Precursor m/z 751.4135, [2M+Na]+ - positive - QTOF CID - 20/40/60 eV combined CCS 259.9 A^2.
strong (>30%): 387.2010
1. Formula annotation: C18H28N4O4
2. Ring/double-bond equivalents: 7
